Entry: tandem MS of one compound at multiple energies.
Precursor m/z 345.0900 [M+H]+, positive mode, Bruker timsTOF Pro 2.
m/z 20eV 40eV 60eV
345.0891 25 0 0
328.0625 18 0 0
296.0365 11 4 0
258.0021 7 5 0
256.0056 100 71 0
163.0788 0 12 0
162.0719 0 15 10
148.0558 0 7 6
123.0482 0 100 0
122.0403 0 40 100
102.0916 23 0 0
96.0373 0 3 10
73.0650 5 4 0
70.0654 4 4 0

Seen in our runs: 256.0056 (C8H6F4NO2S+) tops the low-energy scan, 122.0403 (C7H5FN+) tops the high-energy scan.
{"formula": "C12H16F4N2O3S", "smiles": "COCC(C)(N)CNc1ccc(F)cc1S(=O)(=O)C(F)(F)F"}
